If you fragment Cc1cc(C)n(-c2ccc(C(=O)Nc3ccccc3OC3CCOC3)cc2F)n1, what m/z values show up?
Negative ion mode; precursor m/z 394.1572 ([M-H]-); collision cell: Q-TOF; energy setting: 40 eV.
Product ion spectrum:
134.025 999 C7H4NO2-
169.077 73 C11H9N2-
189.083 140 C11H10FN2-
271.075 47
286.098 53 C18H12N3O-
306.105 137 C18H13FN3O-
323.107 57
324.116 384 C18H15FN3O2-
CCS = 202.4
